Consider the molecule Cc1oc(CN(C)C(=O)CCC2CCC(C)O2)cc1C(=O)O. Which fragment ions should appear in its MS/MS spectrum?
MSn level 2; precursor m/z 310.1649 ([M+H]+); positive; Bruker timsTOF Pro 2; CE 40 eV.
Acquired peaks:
strong (>30%): 121.029 [C7H5O2+] 139.039 [C7H7O3+]
medium (5-30%): 79.018 [C5H3O+] 81.070 [C6H9+] 95.085 [C7H11+] 123.081 [C8H11O+]
weak (<5%): 93.034 [C6H5O+] 154.124 [C9H16NO+]
